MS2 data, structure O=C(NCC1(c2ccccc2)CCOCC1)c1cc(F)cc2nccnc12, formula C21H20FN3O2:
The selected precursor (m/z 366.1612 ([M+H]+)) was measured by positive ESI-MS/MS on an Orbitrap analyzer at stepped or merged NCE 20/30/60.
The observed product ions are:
strong (>30%): 91.0541 129.0698 157.1011 165.0458 192.0567 193.0408 366.1608
medium (5-30%): 128.0620 131.0855 142.0777 145.1011 147.0353 174.0463 175.0299 175.0417 204.0569
